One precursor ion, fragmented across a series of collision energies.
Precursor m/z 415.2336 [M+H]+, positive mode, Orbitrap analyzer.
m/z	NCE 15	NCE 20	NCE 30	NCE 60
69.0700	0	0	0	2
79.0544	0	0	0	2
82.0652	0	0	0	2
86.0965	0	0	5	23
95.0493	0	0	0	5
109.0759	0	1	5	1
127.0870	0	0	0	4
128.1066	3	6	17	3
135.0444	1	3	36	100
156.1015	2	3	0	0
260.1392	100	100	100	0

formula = C22H30N4O4
name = N-[(2S,3S)-1-{4-[5-(2-methoxyphenyl)-1,2,4-oxadiazol-3-yl]piperidin-1-yl}-3-methyl-1-oxopentan-2-yl]acetamide
smiles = CCC(C)C(NC(C)=O)C(=O)N1CCC(c2noc(-c3ccccc3OC)n2)CC1
